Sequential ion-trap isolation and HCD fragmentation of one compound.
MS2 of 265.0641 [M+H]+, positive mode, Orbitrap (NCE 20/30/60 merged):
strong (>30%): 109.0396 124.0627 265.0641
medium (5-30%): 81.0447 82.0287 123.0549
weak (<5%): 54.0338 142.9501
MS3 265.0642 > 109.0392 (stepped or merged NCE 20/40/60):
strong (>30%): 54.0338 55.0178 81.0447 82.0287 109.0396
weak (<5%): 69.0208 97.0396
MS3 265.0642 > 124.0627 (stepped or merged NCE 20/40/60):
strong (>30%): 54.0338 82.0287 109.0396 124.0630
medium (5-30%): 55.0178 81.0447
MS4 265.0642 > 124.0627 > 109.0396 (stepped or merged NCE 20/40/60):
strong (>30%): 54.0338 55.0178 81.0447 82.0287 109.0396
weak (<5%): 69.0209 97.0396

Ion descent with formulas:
C12H13N2O3S+ -(C7H8O2S)-> C5H5N2O+
C12H13N2O3S+ -(C6H5O2S)-> C6H8N2O+ -(CH3)-> C5H5N2O+
Q: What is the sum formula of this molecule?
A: C12H12N2O3S
Q: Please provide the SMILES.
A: c1ccc(S(=O)(=O)Nc2ccc(OC)nc2)cc1
